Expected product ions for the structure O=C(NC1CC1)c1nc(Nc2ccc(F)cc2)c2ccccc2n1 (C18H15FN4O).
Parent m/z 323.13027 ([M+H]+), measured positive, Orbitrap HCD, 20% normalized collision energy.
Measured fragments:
S (> 30 %)	323.13016 [C18H16FN4O+]
M (5–30 %)	256.08817
W (≤ 5 %)	238.07843 [C14H9FN3+],305.11960 [C18H14FN4+]
